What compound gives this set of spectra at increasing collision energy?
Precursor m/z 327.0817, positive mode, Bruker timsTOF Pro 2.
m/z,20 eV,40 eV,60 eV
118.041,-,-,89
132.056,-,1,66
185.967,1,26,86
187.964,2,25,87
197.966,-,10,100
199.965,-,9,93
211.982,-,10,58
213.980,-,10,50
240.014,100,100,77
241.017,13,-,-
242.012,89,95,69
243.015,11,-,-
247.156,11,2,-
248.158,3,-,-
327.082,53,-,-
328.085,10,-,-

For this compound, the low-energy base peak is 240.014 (C9H11BrN3+) and the high-energy base peak is 197.966 (C6H5BrN3+).
Precursor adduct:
[M+H]+
Formula:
C13H19BrN4O
SMILES:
Brc1cncnc1N1CCCC1CN1CCOCC1
